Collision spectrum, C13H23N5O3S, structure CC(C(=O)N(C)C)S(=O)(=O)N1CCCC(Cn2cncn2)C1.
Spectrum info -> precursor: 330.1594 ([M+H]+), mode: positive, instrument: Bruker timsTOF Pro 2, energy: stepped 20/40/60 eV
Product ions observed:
big peaks (>30%): [72.0813 [C4H10N+], 164.0381 [C5H10NO3S+], 330.1599 [C13H24N5O3S+]]
mid-size peaks (5-30%): [72.0448 [C3H6NO+], 98.0968 [C6H12N+], 100.0760 [C5H10NO+], 167.1293 [C8H15N4+]]
small peaks (<5%): [70.0656 [C4H8N+]]
